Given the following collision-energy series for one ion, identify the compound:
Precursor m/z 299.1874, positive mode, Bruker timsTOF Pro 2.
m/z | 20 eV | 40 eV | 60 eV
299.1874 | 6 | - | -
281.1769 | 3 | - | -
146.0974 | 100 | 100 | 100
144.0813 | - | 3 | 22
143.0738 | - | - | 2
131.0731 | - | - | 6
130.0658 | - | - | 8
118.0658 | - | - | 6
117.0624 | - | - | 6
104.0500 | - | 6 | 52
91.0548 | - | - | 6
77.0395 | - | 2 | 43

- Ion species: [M+H]+
- Assign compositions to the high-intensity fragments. 146.0974 C10H12N+, 144.0813 C10H10N+, 104.0500 C7H6N+, 77.0395 C6H5+
- Give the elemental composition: C17H22N4O
- Output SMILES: CC(C)n1ccc(NC(=O)C2CCCN2c2ccccc2)n1
